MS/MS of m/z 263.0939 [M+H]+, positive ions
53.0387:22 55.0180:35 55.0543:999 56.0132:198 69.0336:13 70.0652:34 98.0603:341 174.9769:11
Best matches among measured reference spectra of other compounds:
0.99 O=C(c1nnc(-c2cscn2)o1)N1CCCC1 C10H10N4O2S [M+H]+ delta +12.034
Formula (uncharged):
C12H11FN4O2
Substructure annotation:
amide, pyridine, pyrrolidine, aryl fluoride
Proposed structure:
c1cc(-c2nnc(C(=O)N3CCCC3)o2)ncc1F
Which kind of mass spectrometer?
Orbitrap ID-X
CE:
NCE 60
